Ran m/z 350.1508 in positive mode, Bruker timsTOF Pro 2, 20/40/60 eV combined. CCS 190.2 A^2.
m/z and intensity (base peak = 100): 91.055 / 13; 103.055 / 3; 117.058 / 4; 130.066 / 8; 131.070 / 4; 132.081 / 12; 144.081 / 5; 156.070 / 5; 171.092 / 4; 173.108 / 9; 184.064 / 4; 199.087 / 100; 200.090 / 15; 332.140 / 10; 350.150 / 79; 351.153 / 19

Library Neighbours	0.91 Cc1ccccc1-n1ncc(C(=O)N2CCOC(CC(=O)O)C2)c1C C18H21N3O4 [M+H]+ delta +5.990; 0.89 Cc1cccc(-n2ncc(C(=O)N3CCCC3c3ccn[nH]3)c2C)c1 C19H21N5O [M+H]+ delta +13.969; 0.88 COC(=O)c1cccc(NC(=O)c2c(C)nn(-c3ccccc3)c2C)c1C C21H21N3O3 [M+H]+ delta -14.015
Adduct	[M+H]+
Neutral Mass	349.1426
Candidate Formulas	C17H20FN3O4 (-0.7 ppm), C17H26ClF2NS (-2.1 ppm), C20H19N3O3 (+2.5 ppm), C10H20FN9O2S (-2.7 ppm); 65 CHNOPSFCl formulas within 10 ppm
Formula	C20H19N3O3
Fragments	332.140 C20H18N3O2+, 199.087 C12H11N2O+, 91.055 C7H7+
Smiles	Cc1cccc(-n2ncc(C(=O)Nc3cccc(C(=O)O)c3C)c2C)c1
Name	2-methyl-3-[5-methyl-1-(3-methylphenyl)-1H-pyrazole-4-amido]benzoic acid
